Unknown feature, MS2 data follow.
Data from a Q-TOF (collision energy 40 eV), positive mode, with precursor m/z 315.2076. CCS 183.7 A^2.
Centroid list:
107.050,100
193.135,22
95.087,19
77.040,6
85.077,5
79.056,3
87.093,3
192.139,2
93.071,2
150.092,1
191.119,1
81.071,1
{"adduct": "[M+H]+", "formula": "C19H26N2O2", "smiles": "O=C(CC1=CCCCC1)N1CCN(Cc2cccc(O)c2)CC1"}
